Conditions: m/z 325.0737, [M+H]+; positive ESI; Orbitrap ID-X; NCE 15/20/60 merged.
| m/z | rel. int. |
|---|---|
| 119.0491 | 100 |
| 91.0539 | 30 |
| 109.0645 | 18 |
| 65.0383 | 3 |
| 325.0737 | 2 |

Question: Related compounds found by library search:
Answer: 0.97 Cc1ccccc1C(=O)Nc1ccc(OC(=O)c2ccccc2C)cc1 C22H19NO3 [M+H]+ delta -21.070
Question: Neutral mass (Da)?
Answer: 324.0666
Question: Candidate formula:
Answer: C18H13ClN2O2
Question: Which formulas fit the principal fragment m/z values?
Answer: 119.0491 C8H7O+; 109.0645 C7H9O+; 91.0539 C7H7+
Question: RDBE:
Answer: 13
Question: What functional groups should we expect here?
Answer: ester, benzene ring, aryl chloride
Question: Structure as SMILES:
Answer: Cc1ccc(C(=O)Oc2cc(Cl)nnc2-c2ccccc2)cc1
